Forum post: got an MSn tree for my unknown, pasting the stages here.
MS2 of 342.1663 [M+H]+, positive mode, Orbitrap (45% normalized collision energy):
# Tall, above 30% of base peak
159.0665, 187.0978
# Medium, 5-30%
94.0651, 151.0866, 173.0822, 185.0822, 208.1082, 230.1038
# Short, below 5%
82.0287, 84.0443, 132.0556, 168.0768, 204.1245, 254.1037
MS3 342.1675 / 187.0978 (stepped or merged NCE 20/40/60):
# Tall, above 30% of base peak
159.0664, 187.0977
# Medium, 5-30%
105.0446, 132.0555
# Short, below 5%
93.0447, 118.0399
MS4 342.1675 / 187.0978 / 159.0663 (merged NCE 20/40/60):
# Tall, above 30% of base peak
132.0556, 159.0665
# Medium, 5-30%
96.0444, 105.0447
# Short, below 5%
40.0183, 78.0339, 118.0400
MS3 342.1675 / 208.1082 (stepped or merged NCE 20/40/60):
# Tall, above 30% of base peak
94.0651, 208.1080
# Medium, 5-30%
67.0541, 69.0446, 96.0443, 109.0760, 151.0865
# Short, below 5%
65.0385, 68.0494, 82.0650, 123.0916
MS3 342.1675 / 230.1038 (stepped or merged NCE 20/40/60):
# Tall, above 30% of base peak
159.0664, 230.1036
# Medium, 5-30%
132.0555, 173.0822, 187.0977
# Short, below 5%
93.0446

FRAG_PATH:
C16H20N7O2+, minus C6H9N3O2 gives C10H11N4+, minus C2H4 gives C8H7N4+
C16H20N7O2+, minus C6H6N4 gives C10H14N3O2+
1. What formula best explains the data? C16H19N7O2
2. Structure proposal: Cn1c(N2CCC(Nc3ncnn4cccc34)C2)cc(=O)n(C)c1=O
